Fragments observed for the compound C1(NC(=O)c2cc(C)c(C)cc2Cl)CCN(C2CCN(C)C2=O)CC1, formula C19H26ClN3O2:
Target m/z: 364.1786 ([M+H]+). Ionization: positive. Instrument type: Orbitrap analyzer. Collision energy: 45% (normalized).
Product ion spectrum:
strong (>30%): 127.086 [C6H11N2O+] 167.026 [C9H8ClO+]
medium (5-30%): 58.065 [C3H8N+] 99.091 [C5H11N2+] 110.096 [C7H12N+] 181.134 [C10H17N2O+] 250.099 [C14H17ClNO+] 293.142 [C16H22ClN2O+]
weak (<5%): 44.049 [C2H6N+] 83.073 [C5H9N+]
